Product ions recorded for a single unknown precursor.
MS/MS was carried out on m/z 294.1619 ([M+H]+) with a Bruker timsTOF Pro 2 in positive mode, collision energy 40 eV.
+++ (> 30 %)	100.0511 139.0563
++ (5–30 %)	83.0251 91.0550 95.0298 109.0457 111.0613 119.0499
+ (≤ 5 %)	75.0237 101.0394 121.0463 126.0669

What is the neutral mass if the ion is [M+H]+? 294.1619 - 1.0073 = 293.1546 Da.
Mass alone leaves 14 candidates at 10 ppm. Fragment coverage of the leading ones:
C8H20FN9S -0.1 ppm, 97%
C15H20FN3O2 +2.3 ppm, 100%
C8H17F2N9O +7.5 ppm, 94%
In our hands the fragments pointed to C15H20FN3O2: +2.3 ppm, RDBE 7.
Assign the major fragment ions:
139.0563 C8H8FO+, loss of C7H13N3O
121.0463 C8H6F+, loss of C7H15N3O2
111.0613 C7H8F+, loss of C8H13N3O2
109.0457 C7H6F+, loss of C8H15N3O2; fluorobenzyl
100.0511 C3H6N3O+, loss of C12H15FO
95.0298 C6H4F+, loss of C9H17N3O2
Annotation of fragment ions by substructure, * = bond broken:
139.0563 *CCOc1cccc(F)c1
100.0511 *n1nc(C)n(*)c1=O
95.0298 *c1cccc(F)c1
Annotated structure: 1-tert-butyl-4-[2-(3-fluorophenoxy)ethyl]-3-methyl-4,5-dihydro-1H-1,2,4-triazol-5-one (C15H20FN3O2), n1(C(C)(C)C)nc(C)n(CCOc2cccc(F)c2)c1=O
Isomers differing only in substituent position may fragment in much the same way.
